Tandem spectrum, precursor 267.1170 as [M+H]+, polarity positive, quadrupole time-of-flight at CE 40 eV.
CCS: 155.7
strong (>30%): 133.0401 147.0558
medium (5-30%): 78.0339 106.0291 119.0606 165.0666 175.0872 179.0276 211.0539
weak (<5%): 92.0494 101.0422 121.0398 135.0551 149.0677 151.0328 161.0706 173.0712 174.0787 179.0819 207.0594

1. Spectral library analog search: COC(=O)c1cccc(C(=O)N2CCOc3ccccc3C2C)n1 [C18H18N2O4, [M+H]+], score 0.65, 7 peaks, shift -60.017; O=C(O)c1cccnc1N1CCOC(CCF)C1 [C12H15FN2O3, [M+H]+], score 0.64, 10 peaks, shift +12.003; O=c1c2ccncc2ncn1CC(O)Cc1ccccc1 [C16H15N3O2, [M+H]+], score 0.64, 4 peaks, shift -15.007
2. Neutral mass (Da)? 266.1089
3. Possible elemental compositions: C13H18N2O2S (+3.1 ppm), C14H19O3P (+9.6 ppm), C10H22N2O2S2 (-9.6 ppm); 21 CHNOPSFCl formulas within 10 ppm
4. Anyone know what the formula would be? C13H18N2O2S
5. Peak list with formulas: 179.0276 C8H7N2OS+, 175.0872 C10H11N2O+, 165.0666 C8H9N2O2+, 147.0558 C8H7N2O+, 133.0401 C7H5N2O+, 119.0606 C7H7N2+, 106.0291 C6H4NO+, 78.0339 C5H4N+
6. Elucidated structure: CCC1CN(c2ncccc2C(=O)OC)CCS1
7. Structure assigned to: methyl 2-(2-ethylthiomorpholin-4-yl)pyridine-3-carboxylate
